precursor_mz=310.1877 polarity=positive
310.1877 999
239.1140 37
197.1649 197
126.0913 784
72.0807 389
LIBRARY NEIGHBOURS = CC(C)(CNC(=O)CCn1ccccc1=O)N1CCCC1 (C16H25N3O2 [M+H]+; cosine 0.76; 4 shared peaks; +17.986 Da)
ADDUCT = [M+H]+
FORMULA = C14H23N5O3
PRECURSOR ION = C14H24N5O3+
FRAGMENTS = 197.1649 C11H21N2O+, 126.0913 C7H12NO+, 72.0807 C4H10N+
RDBE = 6
SMILES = CC(C)(CNC(=O)CCn1cc([N+](=O)[O-])cn1)N1CCCC1
INSTRUMENT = Orbitrap ID-X
COLLISION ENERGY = NCE 20%
